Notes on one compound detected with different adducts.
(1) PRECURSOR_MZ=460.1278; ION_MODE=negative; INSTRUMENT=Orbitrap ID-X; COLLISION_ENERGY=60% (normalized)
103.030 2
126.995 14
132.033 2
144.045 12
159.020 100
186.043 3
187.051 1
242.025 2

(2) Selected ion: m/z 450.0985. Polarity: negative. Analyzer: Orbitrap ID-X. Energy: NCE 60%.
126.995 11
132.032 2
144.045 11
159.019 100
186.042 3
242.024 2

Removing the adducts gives 415.1296 from 460.1278 as [M+HCOO]-; 415.1291 from 450.0985 as [M+Cl]-.
{"formula": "C21H22ClN3O4", "fragments": "from the [M+HCOO]- precursor, 159.020 C8H3N2O2-; 144.045 C9H6NO-; 126.995 C6H4ClO-", "smiles": "CC(Oc1ccccc1Cl)C(=O)Nc1ccc2onc(CN3CCOCC3)c2c1"}
